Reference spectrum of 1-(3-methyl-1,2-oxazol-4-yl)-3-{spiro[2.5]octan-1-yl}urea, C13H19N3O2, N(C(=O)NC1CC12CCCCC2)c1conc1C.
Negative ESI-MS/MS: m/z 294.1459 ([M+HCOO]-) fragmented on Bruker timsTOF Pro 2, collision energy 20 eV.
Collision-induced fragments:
peak_mz: 97.041; 179.119; 207.113; 248.140
Int.: 13; 2; 73; 100
label: C4H5N2O-; -; C11H15N2O2-; C13H18N3O2-
CCS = 238.5
